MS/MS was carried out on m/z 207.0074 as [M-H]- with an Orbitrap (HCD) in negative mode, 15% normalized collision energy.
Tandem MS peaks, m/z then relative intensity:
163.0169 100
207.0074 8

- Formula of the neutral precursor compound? C8H4F4O2
- Report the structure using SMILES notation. O=C(O)c1ccc(F)cc1C(F)(F)F
